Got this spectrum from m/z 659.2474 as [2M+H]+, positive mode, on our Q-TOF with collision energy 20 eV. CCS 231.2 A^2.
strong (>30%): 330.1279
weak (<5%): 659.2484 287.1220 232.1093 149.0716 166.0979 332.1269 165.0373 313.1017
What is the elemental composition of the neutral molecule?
C17H19N3O2S
SMILES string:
c1ccc(CNC(=O)C2CC2c2ccc(C)s2)cc1NC(N)=O
